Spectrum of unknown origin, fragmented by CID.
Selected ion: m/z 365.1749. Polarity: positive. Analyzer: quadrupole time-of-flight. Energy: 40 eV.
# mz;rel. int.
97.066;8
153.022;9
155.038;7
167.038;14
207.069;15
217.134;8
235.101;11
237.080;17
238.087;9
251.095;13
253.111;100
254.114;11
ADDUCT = [M+H]+
PRECURSOR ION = C18H26ClN4O2+
FORMULA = C18H25ClN4O2
RDBE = 8
GROUPS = alcohol, aniline nitrogen, benzene ring, piperidine, aryl chloride
SMILES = CCCc1noc(CNc2cc(Cl)ccc2N2CCC(CO)CC2)n1
